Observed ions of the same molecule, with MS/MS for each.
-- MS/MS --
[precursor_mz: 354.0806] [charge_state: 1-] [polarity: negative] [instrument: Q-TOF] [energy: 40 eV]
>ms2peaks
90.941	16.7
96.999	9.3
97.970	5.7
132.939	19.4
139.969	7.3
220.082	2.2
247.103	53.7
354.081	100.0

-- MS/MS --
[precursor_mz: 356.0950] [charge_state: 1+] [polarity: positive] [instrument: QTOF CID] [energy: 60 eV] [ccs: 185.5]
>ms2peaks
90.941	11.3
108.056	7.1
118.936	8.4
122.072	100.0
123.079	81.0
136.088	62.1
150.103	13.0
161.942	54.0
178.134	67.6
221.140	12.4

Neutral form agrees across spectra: 355.0879 from 354.0806 as [M-H]-, 355.0877 from 356.0950 as [M+H]+.
Give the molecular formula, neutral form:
C14H18ClN5O2S
Write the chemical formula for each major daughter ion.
from the [M-H]- precursor, 132.939 C3ClNOS-, 97.970 C3NOS-
Tentative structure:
O=C(NCCCc1nnc2n1CCCCC2)c1snc(O)c1Cl
Assigned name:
4-chloro-3-hydroxy-N-(3-{5H,6H,7H,8H,9H-[1,2,4]triazolo[4,3-a]azepin-3-yl}propyl)-1,2-thiazole-5-carboxamide
